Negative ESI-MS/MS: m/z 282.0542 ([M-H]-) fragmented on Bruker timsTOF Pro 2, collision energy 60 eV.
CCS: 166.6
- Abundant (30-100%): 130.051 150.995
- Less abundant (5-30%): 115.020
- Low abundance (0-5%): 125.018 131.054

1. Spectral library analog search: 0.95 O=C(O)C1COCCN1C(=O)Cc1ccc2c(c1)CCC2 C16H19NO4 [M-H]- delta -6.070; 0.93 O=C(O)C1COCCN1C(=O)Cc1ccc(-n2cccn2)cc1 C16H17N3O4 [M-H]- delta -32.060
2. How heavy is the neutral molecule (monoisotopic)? 283.0611
3. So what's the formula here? C13H14ClNO4
4. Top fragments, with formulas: 150.995 C8H4ClO-; 130.051 C5H8NO3-; 115.020 C8H3O-
5. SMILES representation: C(C(=O)N1CCOCC1C(=O)O)c1cccc(Cl)c1
